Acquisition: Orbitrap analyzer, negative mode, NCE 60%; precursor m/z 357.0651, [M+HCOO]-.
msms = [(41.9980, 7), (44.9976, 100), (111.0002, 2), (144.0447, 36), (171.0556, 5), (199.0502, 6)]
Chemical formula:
C17H13ClN2O2
Are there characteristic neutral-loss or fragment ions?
41.9980 = cyanate
What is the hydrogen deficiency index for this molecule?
12
Annotation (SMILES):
O=C(NCc1cncc(-c2ccco2)c1)c1cccc(Cl)c1
